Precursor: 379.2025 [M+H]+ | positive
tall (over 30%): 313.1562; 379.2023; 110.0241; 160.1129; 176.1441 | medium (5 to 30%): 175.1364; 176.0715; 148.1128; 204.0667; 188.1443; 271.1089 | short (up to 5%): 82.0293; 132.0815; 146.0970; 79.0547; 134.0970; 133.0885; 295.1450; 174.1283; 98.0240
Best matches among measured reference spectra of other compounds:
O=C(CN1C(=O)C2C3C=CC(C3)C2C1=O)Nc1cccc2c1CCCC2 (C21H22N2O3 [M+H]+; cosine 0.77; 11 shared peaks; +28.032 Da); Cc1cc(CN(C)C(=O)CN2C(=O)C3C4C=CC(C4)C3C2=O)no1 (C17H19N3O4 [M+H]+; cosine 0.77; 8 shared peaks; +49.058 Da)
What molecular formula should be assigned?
C23H26N2O3
What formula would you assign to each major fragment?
313.1562 C18H21N2O3+; 176.1441 C12H18N+; 175.1364 C12H17N+; 160.1129 C11H14N+; 110.0241 C5H4NO2+
Identify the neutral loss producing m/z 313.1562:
C5H6
Please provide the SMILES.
CC(C)c1ccc2c(c1)CCCN2C(=O)CN1C(=O)C2C3C=CC(C3)C2C1=O
Instrument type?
Bruker timsTOF Pro 2
CE:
20/40/60 eV combined
CCS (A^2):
193.6
